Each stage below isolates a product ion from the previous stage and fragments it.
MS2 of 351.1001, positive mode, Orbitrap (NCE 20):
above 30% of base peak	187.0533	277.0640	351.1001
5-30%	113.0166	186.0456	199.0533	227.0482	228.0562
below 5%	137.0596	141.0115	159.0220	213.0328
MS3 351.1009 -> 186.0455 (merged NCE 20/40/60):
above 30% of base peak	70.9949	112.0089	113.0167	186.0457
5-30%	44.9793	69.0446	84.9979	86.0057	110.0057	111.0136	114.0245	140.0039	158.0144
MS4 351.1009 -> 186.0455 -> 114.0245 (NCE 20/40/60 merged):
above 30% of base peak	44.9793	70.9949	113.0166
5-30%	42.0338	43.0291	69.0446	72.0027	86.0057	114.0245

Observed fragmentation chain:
C16H19N2O5S+ -(C9H9O3)-> C7H10N2O2S+ -(C3H4O2)-> C4H6N2S+
Question: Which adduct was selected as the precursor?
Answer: [M+H]+
Question: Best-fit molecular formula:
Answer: C16H18N2O5S
Question: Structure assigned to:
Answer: ethyl (2-{[(4-methoxyphenoxy)acetyl]amino}-1,3-thiazol-4-yl)acetate
Question: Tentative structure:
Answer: CCOC(=O)Cc1csc(NC(=O)COc2ccc(OC)cc2)n1
